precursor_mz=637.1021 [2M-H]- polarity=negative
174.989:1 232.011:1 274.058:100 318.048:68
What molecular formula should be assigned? C12H17NO5S2
What's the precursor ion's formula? C24H33N2O10S4-
Top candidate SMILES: Cc1cc(C)c(S(=O)(=O)N2CCOCC2CC(=O)O)s1
Instrument: Bruker timsTOF Pro 2
Energy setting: 20/40/60 eV combined
CCS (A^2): 226.9
